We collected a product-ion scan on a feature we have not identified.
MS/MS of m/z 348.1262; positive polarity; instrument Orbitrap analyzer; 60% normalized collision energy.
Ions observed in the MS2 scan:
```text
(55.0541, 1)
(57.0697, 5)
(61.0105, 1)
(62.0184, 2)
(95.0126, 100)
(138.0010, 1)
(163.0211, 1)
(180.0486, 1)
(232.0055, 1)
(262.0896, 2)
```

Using [M+H]+, the arithmetic 348.1262 - 1.0073 gives 347.1189 Da for M.
Mass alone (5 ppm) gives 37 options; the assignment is C18H21NO4S, error -0.6 ppm, RDBE 9.
Formulas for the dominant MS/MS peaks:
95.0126 C5H3O2+, loss of C13H19NO2S
57.0697 C4H9+, loss of C14H13NO4S; butyl cation
Cleaved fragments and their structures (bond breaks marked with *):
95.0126 *C(=O)c1ccco1
57.0697 *C(C)(C)C
These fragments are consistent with CaCCinh-A01, C18H21NO4S (CC(C)(C)C1CCc2c(sc(NC(=O)c3ccco3)c2C(=O)O)C1).
